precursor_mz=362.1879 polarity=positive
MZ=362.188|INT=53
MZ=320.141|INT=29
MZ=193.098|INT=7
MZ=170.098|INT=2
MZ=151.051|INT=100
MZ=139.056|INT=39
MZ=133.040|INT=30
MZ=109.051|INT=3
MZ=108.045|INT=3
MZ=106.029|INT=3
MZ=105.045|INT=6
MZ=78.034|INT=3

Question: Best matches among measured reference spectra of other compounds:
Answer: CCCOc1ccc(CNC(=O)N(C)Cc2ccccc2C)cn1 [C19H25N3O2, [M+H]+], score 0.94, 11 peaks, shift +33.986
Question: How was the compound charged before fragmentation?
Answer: [M+H]+
Question: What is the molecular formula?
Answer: C19H24FN3O3
Question: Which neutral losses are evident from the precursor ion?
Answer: C3H6 (propene) to 320.141
Question: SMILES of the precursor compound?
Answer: CCCOc1ccc(CNC(=O)N(C)Cc2ccc(OC)c(F)c2)cn1
Question: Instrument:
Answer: Bruker timsTOF Pro 2
Question: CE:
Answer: 20/40/60 eV combined
Question: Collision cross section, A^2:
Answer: 180.3
